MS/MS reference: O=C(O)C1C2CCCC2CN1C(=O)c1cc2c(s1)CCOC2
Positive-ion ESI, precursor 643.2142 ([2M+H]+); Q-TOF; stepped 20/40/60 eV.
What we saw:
{m/z = 322.1118; height = 100; ann = C16H20NO4S+ | m/z = 167.0164; height = 67; ann = C8H7O2S+ | m/z = 110.0965; height = 14; ann = C7H12N+ | m/z = 137.0046; height = 6; ann = C7H5OS+}
CCS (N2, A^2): 244.8
